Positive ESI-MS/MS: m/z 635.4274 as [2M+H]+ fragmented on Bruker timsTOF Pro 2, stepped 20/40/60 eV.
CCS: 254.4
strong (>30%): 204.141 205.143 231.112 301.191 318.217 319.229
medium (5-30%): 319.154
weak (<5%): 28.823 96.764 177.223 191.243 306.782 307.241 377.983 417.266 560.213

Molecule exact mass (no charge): 317.2103. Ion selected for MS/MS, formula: C36H55N6O4+. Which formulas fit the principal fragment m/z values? 318.217 C18H28N3O2+; 301.191 C18H25N2O2+; 231.112 C13H15N2O2+. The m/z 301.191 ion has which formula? C18H25N2O2+. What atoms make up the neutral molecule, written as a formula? C18H27N3O2. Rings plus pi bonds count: 7. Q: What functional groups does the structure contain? amide, aniline nitrogen, benzene ring, pyrrolidine. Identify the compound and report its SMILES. Cc1c(NC(C)C(C)C)cccc1C(=O)N1CCCC1C(N)=O.
